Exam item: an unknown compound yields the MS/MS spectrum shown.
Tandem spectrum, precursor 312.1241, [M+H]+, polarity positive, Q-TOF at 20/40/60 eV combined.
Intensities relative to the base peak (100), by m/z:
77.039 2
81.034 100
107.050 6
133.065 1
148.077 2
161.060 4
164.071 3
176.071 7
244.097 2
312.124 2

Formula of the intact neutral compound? C18H17NO4. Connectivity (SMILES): O=C(COc1ccccc1)N(Cc1ccco1)Cc1ccco1.
